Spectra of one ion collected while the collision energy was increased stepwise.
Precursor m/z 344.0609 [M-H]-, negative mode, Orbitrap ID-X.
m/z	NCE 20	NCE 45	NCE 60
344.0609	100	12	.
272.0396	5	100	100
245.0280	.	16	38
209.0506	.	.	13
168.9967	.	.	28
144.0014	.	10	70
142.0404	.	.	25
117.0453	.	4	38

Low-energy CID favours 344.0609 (C17H12ClFN3O2-), whereas high-energy CID favours 272.0396 (C14H8ClFN3-).
Which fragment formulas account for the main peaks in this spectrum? 272.0396 C14H8ClFN3-, 142.0404 C8H4N3-
Formula: C17H13ClFN3O2
Structure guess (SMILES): CCOC(=O)c1nc(Nc2ccc(F)c(Cl)c2)c2ccccc2n1
What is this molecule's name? ethyl 4-[(3-chloro-4-fluorophenyl)amino]quinazoline-2-carboxylate
